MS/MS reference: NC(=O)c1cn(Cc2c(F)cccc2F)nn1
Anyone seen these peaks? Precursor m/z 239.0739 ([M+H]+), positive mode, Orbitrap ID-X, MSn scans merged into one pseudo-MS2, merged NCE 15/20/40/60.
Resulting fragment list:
# Minor
51.0229	63.0228	75.0039	77.0196	167.0540	168.0618	211.0677	239.0738 [C10H9F2N4O+]
# Moderate
51.0040	57.0134	81.0134	101.0196	107.0290 [C7H4F+]	166.0462
# Major
127.0352 [C7H5F2+]
